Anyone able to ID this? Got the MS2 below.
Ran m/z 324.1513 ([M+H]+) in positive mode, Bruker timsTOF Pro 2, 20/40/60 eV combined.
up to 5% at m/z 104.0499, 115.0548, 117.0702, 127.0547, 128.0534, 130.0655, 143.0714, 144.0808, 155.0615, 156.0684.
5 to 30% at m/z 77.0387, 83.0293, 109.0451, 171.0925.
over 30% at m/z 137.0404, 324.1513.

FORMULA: C19H18FN3O
SMILES: Cc1cccc(C(=O)NCCc2cnn(-c3ccccc3)c2)c1F
